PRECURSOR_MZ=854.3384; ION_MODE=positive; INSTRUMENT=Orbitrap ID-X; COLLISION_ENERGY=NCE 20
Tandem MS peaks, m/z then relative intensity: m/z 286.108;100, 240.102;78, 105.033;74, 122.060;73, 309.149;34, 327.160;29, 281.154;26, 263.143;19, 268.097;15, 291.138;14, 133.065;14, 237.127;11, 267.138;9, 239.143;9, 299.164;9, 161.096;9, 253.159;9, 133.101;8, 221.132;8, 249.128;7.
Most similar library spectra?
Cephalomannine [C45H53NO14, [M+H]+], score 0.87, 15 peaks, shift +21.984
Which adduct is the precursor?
[M+H]+
Molecular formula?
C47H51NO14
Annotated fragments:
286.108 C16H16NO4+, 240.102 C15H14NO2+, 105.033 C7H5O+
From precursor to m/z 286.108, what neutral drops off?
C31H36O10
How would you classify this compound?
Diterpenoids
Key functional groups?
ester, amide, ketone, alcohol, benzene ring
Write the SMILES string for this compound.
CC(=O)OC1C(=O)C2(C)C(O)CC3OCC3(OC(C)=O)C2C(OC(=O)c2ccccc2)C2(O)CC(OC(=O)C(O)C(NC(=O)c3ccccc3)c3ccccc3)C(C)=C1C2(C)C
